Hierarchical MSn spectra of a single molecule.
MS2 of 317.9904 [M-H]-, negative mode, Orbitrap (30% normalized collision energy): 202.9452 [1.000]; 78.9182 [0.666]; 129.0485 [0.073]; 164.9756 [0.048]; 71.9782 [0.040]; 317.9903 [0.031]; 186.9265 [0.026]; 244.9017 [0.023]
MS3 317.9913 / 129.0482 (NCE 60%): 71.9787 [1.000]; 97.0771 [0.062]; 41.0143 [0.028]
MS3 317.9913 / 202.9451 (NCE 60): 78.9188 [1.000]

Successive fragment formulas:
C10H13BrN3O2S-, minus C5H4BrNO2 gives C5H9N2S-
C10H13BrN3O2S-, minus C5H9NS gives C5H4BrN2O2-
Q: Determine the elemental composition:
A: C10H14BrN3O2S
Q: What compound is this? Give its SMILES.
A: CC(C)CNC(=S)NNC(=O)c1ccc(Br)o1
